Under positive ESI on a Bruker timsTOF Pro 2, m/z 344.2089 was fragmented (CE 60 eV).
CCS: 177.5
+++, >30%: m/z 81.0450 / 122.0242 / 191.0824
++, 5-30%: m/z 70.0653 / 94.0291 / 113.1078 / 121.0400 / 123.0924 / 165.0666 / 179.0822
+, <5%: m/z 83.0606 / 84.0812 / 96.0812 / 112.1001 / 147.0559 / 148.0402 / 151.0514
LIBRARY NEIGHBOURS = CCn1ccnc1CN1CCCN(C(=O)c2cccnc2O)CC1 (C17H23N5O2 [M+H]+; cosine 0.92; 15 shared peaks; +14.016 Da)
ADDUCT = [M+H]+
NEUTRAL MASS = 343.2008
FORMULA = C18H25N5O2
SMILES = CC(C)n1ccnc1CN1CCCN(C(=O)c2cccnc2O)CC1
